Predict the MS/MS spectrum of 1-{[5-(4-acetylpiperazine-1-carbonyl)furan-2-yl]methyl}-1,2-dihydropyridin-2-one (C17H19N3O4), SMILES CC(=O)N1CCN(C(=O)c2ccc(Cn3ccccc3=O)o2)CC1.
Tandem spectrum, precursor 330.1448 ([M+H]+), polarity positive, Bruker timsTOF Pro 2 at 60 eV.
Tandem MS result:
<peaks>
81.034(100) = C5H5O+
83.061(49) = C4H7N2+
112.077(19) = C6H10NO+
113.072(18) = C5H9N2O+
122.061(17) = C7H8NO+
109.030(8) = C6H5O2+
95.050(6) = C6H7O+
71.061(5) = C3H7N2+
96.045(4) = C5H6NO+
165.104(4) = C9H13N2O+
94.066(4) = C6H8N+
85.077(3) = C4H9N2+
79.019(3) = C5H3O+
77.039(3)
70.066(3) = C4H8N+
97.077(2) = C5H9N2+
</peaks>
